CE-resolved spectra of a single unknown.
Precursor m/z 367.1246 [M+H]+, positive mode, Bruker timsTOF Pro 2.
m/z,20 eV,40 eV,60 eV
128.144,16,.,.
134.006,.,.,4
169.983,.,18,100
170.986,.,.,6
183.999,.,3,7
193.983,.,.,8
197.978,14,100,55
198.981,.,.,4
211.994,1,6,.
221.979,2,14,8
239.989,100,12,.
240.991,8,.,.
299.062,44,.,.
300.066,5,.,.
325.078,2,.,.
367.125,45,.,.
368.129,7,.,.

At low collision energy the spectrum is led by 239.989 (C10H7ClNO2S+); at high energy, 169.983 (C7H5ClNS+) takes over.
FORMULA: C18H23ClN2O2S
SMILES: CC1CC1CN(C(=O)CC1Sc2ccc(Cl)cc2NC1=O)C(C)C
